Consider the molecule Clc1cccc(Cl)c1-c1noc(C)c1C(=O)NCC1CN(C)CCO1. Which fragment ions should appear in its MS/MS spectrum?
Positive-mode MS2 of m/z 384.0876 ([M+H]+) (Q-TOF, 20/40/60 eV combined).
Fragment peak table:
Ion m/z: 70.0651 86.0963 112.0760 114.0917 147.9954 156.9612 183.9721 211.9671 253.9773 267.0093 384.0881
RelativeIntensity: 4 7 4 52 3 11 35 100 4 3 90
ion: [C4H8N+] [C5H12N+] [C6H10NO+] [C6H12NO+] - - [C8H4Cl2N+] [C9H4Cl2NO+] [C11H6Cl2NO2+] [C12H9Cl2N2O+] [C17H20Cl2N3O3+]
